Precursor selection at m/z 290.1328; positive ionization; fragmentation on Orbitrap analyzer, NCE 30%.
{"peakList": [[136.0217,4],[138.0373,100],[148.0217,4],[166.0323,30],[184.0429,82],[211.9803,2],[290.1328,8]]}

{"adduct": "[M+H]+", "formula": "C15H19N3OS", "smiles": "CCSc1cccnc1C(=O)N1CCC(C)(C#N)CC1"}
